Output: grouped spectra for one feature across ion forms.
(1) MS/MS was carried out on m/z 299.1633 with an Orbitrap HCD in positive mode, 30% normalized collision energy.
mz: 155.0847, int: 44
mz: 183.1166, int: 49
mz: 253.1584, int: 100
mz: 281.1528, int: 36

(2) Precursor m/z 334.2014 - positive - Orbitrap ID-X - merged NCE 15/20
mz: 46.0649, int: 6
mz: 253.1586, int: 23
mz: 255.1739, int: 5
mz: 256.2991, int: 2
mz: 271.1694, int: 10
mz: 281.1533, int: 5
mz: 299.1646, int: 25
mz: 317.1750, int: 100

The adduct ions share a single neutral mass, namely 316.1666 from 299.1633 as [M+H-H2O]+, 316.1676 from 334.2014 as [M+NH4]+.
FORMULA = C19H24O4
FRAGMENTS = from the [M+NH4]+ precursor, 317.1750 C19H25O4+, 299.1646 C19H23O3+, 281.1533 C19H21O2+, 271.1694 C18H23O2+, 253.1586 C18H21O+
NAME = 11a-Hydroxy-4,4,9-trimethyl-9-vinyl-1,2,3,4,9,10,11,11a-octahydrodibenzo[c,e]oxepine-5,7-dione
SMILES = C=CC1(C)C=C2C(=O)OC(=O)C3=C(CCCC3(C)C)C2(O)CC1
